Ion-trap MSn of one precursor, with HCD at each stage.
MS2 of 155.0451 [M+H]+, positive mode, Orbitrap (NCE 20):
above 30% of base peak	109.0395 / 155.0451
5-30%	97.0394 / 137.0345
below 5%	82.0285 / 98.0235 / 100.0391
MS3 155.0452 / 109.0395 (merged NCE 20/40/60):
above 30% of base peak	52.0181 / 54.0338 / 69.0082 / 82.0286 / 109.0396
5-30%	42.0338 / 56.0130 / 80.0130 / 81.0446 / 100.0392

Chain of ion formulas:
C6H7N2O3+, minus CH2O2 gives C5H5N2O+
Chemical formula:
C6H6N2O3
Report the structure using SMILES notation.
O=C(O)Cn1cccnc1=O
